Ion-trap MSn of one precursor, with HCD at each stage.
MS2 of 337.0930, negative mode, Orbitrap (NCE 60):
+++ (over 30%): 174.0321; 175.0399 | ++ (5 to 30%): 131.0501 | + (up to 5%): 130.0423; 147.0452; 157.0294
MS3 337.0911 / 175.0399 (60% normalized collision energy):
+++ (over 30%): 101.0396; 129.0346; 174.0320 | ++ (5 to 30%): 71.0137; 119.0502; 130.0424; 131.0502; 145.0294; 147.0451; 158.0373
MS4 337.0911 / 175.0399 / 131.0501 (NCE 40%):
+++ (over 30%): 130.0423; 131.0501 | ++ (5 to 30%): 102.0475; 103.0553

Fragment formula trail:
C16H17O8-, minus C6H10O5 gives C10H7O3-, minus CO2 gives C9H7O-
Adduct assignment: [M-H]-
MolecularFormula: C16H18O8
Structural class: Organic oxygen compounds > Organooxygen compounds > Carbohydrates and carbohydrate conjugates
Write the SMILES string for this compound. OCC1OC(Oc2ccc(O)c3cccc(O)c23)C(O)C(O)C1O
Identify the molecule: alpha-Hydrojuglone 4-glucoside
Found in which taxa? Juglans regia, Juglans mandshurica
